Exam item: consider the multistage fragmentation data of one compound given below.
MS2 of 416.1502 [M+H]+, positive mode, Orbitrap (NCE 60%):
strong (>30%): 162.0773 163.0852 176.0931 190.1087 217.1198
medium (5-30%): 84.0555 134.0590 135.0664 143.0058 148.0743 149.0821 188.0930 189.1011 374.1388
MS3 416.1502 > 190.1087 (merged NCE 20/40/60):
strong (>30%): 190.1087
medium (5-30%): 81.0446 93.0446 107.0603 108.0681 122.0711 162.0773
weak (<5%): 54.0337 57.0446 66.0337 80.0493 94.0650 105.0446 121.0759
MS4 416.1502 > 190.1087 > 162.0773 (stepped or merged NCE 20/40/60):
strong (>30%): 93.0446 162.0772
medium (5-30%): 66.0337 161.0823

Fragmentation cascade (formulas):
C18H22N7O3S+ -(C9H10N2O3S)-> C9H12N5+ -(C2H4)-> C7H8N5+
1. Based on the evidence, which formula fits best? C18H21N7O3S
2. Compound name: N-{4-[(4-{3-METHYL-[1,2,4]TRIAZOLO[4,3-B]PYRIDAZIN-7-YL}PIPERAZIN-1-YL)SULFONYL]PHENYL}ACETAMIDE
3. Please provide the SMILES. CC(=O)Nc1ccc(S(=O)(=O)N2CCN(c3cnn4c(C)nnc4c3)CC2)cc1
